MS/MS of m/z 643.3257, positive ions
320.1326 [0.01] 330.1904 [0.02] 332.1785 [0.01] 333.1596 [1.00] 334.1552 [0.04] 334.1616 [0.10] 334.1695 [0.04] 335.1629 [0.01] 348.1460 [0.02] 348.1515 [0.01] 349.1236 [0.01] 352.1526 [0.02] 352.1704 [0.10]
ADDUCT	[2M+Na]+
NEUTRAL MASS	310.1693
FORMULA	C16H23FN2O3
RDBE	6
INSTRUMENT	Bruker timsTOF Pro 2
COLLISION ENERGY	20 eV
CCS	242.2
